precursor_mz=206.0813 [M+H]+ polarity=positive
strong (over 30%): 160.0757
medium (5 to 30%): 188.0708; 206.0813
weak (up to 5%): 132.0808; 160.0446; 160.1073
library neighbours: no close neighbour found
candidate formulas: C11H11NO3 (+0.6 ppm), C9H13F2NS (+1.7 ppm), C6H12ClN5O (+4.8 ppm), C8H12FNO4 (-4.9 ppm)
formula: C11H11NO3
fragments: 188.0708 C11H10NO2+, 160.0757 C10H10NO+
smiles: OC(=O)CN1CCc2ccccc2C1=O
instrument: Orbitrap ID-X
collision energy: 20% (normalized)
